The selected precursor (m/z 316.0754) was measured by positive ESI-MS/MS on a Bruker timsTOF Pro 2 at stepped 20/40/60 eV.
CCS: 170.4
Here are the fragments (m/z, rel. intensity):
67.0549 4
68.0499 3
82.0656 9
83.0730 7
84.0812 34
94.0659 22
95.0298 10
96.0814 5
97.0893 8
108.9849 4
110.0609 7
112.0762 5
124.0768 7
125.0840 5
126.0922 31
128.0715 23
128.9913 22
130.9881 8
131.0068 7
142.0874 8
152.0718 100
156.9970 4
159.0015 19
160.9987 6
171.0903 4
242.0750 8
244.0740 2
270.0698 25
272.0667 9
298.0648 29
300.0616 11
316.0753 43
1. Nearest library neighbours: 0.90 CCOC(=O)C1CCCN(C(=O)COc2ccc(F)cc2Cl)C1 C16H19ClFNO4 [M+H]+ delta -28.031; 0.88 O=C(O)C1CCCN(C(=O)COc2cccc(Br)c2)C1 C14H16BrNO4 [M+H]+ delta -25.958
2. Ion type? [M+H]+
3. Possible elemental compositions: C14H15ClFNO4 (+2.4 ppm), C10H8F3N7O2 (-3.3 ppm), C9H14N7O2PS (+4.4 ppm), C7H12ClF2N7O3 (+7.3 ppm), C14H16Cl2FN3 (-7.6 ppm); 62 CHNOPSFCl formulas within 10 ppm
4. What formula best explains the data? C14H15ClFNO4
5. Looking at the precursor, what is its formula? C14H16ClFNO4+
6. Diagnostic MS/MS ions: 84.0812 = tetrahydropyridinium (piperidine type)
7. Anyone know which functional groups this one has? carboxylic acid, amide, benzene ring, piperidine, aryl fluoride, aryl chloride
8. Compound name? 1-[2-(3-chloro-4-fluorophenoxy)acetyl]piperidine-3-carboxylic acid
9. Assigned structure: O=C(O)C1CCCN(C(=O)COc2ccc(F)c(Cl)c2)C1
